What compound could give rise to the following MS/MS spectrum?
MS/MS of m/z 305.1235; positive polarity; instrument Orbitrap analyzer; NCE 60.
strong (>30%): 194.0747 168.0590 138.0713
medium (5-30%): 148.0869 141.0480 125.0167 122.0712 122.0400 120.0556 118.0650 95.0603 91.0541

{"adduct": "[M+H]+", "formula": "C15H17FN4S", "smiles": "CSc1nccc(N2CCN(c3ccccc3F)CC2)n1"}
